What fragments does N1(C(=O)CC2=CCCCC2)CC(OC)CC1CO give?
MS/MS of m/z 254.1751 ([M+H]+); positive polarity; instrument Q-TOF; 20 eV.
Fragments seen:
strong (>30%): 132.1025 254.1758
medium (5-30%): 82.0661 95.0861 100.0762 114.0919 158.0818 236.1653
weak (<5%): 123.0808 126.0556
